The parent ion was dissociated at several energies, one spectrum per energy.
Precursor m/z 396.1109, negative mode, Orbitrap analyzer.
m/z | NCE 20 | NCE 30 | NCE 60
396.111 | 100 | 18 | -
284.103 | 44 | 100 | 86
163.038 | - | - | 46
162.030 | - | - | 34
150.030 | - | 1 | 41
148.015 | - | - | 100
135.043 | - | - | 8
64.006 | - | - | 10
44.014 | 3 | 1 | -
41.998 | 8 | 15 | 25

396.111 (C21H19ClN3O3-) rules the low-energy spectrum, and 148.015 (C6H2N3O2-) rules the high-energy one.
- Adduct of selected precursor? [M-H]-
- Propose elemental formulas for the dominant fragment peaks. 284.103 C15H14N3O3-; 163.038 C7H5N3O2-; 162.030 C7H4N3O2-; 150.030 C6H4N3O2-; 148.015 C6H2N3O2-; 64.006 C3N2-; 41.998 CNO-
- From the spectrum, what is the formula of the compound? C21H20ClN3O3
- SMILES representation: Clc1ccccc1C1NC(=O)NC2=C1C(=O)N(CCc1ccc(OC)cc1)C2
